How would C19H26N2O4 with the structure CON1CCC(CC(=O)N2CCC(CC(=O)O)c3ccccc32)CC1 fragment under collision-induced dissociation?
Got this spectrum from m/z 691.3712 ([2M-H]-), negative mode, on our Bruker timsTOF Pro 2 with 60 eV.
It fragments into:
190.087 [100] = C11H12NO2- / 345.183 [30] = C19H25N2O4- / 146.098 [16] = C10H12N- / 301.192 [8] = C18H25N2O2- / 313.156 [6] = C18H21N2O3- / 269.166 [4] = C17H21N2O- / 154.087 [3] = C8H12NO2-
